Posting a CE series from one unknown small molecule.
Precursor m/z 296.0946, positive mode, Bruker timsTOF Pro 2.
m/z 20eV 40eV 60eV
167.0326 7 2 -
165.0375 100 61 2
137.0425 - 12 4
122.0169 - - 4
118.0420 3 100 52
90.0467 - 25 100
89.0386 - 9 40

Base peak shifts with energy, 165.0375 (C9H9OS+) first, then 90.0467 (C7H6+) at the top of the ramp.
State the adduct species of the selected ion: [M+H]+. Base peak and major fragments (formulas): 165.0375 C9H9OS+, 137.0425 C8H9S+, 118.0420 C8H6O+, 90.0467 C7H6+, 89.0386 C7H5+. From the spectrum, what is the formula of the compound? C14H17NO4S. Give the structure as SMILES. CSCc1ccc(C(=O)N2CCOCC2C(=O)O)cc1. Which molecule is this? 4-{4-[(methylsulfanyl)methyl]benzoyl}morpholine-3-carboxylic acid.
